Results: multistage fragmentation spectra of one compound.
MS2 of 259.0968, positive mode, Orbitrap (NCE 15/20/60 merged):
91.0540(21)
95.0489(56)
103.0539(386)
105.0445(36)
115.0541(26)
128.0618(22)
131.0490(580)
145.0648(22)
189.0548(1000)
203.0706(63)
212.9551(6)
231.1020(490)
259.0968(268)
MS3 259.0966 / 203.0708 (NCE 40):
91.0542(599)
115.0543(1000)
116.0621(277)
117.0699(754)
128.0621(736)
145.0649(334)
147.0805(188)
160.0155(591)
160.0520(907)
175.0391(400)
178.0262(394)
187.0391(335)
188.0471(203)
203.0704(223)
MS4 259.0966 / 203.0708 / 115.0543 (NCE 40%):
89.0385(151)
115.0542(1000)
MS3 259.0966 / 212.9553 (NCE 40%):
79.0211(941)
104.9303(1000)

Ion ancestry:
C15H15O4+, minus C3H4O gives C12H11O3+
Which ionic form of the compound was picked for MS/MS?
[M+H]+
Write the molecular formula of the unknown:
C15H14O4
So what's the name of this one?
Murralongin
Can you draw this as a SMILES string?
COc1ccc2ccc(=O)oc2c1C(C=O)=C(C)C
